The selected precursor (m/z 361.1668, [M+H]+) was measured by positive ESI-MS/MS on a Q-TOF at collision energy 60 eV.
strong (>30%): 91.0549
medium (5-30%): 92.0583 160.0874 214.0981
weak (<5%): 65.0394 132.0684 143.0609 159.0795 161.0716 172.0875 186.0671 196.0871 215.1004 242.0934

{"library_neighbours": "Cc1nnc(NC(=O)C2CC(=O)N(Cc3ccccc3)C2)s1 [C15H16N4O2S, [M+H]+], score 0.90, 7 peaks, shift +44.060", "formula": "C21H20N4O2", "precursor_ion": "C21H21N4O2+", "groups": "amide, lactam, benzene ring, imidazole", "smiles": "O=C(Nc1cccc(-c2ncc[nH]2)c1)C1CC(=O)N(Cc2ccccc2)C1"}
